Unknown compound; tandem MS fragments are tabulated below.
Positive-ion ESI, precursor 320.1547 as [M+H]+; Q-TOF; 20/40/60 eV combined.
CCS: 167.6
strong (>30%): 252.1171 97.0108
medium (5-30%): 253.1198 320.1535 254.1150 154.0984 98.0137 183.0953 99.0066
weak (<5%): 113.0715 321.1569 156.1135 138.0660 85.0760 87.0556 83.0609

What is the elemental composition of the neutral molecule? C15H21N5OS. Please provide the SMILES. O=C(NCCn1ccnc1)N1CCN(Cc2ccsc2)CC1.
